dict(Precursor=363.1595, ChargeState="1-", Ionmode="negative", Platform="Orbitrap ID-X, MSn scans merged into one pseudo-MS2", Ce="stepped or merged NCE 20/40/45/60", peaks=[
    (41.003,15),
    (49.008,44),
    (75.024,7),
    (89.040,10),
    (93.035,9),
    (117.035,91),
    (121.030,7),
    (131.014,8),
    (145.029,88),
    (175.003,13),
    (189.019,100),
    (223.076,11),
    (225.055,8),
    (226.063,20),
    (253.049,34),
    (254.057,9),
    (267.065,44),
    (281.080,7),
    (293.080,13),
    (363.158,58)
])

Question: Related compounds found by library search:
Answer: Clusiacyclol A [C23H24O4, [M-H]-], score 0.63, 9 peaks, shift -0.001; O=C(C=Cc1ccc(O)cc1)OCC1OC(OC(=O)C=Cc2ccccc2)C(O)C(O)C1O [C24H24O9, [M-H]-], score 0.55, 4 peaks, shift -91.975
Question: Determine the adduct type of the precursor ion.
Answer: [M-H]-
Question: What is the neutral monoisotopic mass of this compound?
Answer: 364.1675
Question: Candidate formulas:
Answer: C23H24O4 (-1.9 ppm), C16H21FN6O3 (+2.4 ppm), C16H24N6O2S (-3.8 ppm), C16H29O7P (+4.6 ppm); 37 CHNOPSFCl formulas within 5 ppm
Question: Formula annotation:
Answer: C23H24O4
Question: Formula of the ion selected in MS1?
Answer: C23H23O4-
Question: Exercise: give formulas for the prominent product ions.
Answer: 293.080 C18H13O4-; 226.063 C14H10O3-; 223.076 C15H11O2-; 89.040 C7H5-; 41.003 C2HO-
Question: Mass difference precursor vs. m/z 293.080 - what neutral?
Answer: C5H10
Question: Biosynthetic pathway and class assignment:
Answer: Polyketides / Phloroglucinols / Acyl phloroglucinols
Question: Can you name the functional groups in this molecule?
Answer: ketone; phenol; benzene ring
Question: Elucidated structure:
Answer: CC12CCC3C(C1)c1c(cc(O)c(C(=O)c4ccccc4)c1OC3(C)C)O2
Question: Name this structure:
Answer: Clusiacitran A
Question: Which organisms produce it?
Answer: Clusia multiflora
